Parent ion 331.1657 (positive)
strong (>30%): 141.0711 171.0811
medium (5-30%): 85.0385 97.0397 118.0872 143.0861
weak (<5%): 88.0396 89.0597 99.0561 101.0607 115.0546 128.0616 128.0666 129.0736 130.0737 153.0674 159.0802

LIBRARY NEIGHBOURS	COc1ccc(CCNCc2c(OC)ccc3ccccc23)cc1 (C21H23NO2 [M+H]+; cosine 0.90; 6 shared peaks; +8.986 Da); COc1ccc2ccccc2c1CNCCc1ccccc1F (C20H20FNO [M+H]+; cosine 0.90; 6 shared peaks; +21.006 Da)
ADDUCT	[M+H]+
CANDIDATE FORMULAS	C18H22N2O4 (+1.4 ppm), C19H23FN2S (+5.5 ppm), C13H28F2N2OS2 (-8.1 ppm), C15H26N2O4S (-8.8 ppm); 47 CHNOPSFCl formulas within 10 ppm
FORMULA	C18H22N2O4
FRAGMENTS	171.0811 C12H11O+, 141.0711 C11H9+, 97.0397 C4H5N2O+
SMILES	c1cc2ccccc2c(CNC(=O)NCC2OCCCO2)c1OC
INSTRUMENT	Bruker timsTOF Pro 2
COLLISION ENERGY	40 eV
CCS	172.2
